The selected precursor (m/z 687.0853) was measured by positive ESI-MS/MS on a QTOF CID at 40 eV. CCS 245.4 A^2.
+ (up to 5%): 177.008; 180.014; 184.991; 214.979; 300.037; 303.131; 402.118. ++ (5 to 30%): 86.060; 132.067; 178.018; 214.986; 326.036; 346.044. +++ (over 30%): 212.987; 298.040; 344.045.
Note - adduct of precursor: [2M+H]+. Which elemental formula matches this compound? C15H15Cl2NO4. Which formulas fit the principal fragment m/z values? 344.045 C15H16Cl2NO4+; 298.040 C14H14Cl2NO2+; 212.987 C10H7Cl2O+. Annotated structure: O=C(O)C1COCCN1C(=O)C1CC1c1ccc(Cl)c(Cl)c1.
